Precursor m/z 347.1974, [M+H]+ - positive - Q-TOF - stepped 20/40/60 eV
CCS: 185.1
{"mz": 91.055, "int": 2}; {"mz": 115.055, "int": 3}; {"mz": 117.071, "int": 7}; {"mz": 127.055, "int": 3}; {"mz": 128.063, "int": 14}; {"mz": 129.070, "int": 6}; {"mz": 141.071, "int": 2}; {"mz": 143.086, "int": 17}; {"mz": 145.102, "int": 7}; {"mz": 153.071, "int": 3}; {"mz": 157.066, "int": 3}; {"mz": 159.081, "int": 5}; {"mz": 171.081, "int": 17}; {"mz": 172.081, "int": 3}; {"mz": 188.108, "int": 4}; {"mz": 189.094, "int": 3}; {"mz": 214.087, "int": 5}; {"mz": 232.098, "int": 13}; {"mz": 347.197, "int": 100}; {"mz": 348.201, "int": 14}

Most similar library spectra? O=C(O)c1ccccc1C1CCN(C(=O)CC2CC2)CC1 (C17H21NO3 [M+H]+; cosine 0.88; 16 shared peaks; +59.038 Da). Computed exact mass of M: 346.1893. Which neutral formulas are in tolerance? C19H26N2O4 (+2.5 ppm), C16H27F5O2 (-8.7 ppm), C24H26O2 (-9.1 ppm); 39 CHNOPSFCl formulas within 10 ppm. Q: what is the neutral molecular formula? C19H26N2O4. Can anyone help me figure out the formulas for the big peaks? 232.098 C13H14NO3+; 214.087 C13H12NO2+; 171.081 C12H11O+; 145.102 C11H13+; 143.086 C11H11+; 129.070 C10H9+; 128.063 C10H8+; 117.071 C9H9+. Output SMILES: CCC1(CNC(=O)N2CCC(c3ccccc3C(=O)O)CC2)COC1. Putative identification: 2-(1-{[(3-ethyloxetan-3-yl)methyl]carbamoyl}piperidin-4-yl)benzoic acid.
